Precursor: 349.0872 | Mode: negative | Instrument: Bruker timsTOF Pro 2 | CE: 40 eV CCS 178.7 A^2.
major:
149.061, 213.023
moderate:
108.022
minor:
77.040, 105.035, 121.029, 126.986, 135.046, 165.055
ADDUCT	[M-H]-
NEUTRAL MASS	350.0936
PRECURSOR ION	C16H17N2O5S-
FORMULA	C16H18N2O5S
SMILES	O1CCCOc2ccc(S(=O)(=O)Nc3c(C)noc3C3CC3)cc21
NAME	N-(5-cyclopropyl-3-methyl-1,2-oxazol-4-yl)-3,4-dihydro-2H-1,5-benzodioxepine-7-sulfonamide
